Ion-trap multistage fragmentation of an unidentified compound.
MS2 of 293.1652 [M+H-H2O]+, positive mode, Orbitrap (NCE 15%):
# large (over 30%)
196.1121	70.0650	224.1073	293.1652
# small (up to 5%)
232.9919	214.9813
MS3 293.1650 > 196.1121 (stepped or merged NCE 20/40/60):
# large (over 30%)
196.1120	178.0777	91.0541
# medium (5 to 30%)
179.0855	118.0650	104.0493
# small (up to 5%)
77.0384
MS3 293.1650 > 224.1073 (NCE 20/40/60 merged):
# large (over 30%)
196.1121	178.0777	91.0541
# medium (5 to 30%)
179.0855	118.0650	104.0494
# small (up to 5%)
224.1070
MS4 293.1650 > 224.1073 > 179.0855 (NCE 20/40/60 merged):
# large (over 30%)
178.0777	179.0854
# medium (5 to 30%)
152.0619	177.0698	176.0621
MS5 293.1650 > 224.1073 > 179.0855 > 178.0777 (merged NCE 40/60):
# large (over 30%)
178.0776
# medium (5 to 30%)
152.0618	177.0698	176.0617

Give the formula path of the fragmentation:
C19H21N2O+ -(C5H7NO)-> C14H14N+
C19H21N2O+ -(C4H7N)-> C15H14NO+ -(CH3NO)-> C14H11+ -(H)-> C14H10+
1. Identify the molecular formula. C19H22N2O2
2. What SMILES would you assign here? O=C(NC(c1ccccc1)C(O)c1ccccc1)C1CCCN1
